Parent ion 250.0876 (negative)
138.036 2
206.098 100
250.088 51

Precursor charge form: [M-H]-
exact_mass_neutral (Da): 251.0958
Candidate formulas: C6H11F2N7O2 (+2.6 ppm), C11H16F3NS (-2.7 ppm), C10H19Cl2N3 (-2.9 ppm), C13H14FNO3 (-3.6 ppm), C8H17N3O4S (+3.6 ppm); 11 CHNOPSFCl formulas within 5 ppm
Which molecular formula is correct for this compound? C13H14FNO3
Top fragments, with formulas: 206.098 C12H13FNO-
Identify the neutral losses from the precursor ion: CO2 (carbon dioxide) to 206.098
Proposed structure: O=C(O)C1CCCN(C(=O)c2ccc(F)cc2)C1
Best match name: 1-(4-fluorobenzoyl)piperidine-3-carboxylic Acid
Which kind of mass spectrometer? Orbitrap ID-X
Energy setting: 20% (normalized)
